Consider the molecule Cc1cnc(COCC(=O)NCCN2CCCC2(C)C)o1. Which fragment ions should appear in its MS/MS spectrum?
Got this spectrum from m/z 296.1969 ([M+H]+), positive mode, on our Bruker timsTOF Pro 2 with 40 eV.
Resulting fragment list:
83.086 3 C6H11+
96.045 100 C5H6NO+
98.060 19 C5H8NO+
100.040 23 C4H6NO2+
102.055 20 C4H8NO2+
112.040 12 C5H6NO2+
126.128 3 C8H16N+
197.093 6 C9H13N2O3+
